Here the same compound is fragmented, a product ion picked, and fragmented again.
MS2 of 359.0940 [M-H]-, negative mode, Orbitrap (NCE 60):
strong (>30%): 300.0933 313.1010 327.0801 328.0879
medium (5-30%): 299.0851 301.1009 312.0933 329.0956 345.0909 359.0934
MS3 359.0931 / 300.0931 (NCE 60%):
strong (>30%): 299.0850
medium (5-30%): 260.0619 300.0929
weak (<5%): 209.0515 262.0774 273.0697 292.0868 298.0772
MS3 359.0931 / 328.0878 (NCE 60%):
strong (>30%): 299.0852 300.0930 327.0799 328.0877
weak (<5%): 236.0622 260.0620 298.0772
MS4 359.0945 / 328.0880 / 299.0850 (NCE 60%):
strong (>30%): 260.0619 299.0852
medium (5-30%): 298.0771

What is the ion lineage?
C20H12FN4O2-, minus CHNO2 gives C19H11FN3-
C20H12FN4O2-, minus HNO gives C20H11FN3O-, minus CHO gives C19H10FN3-
Empirical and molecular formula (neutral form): C20H13FN4O2. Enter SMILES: O=[N+]([O-])c1ccc(-c2nc(-c3ccc(F)cc3)c(-c3ccncc3)[nH]2)cc1.
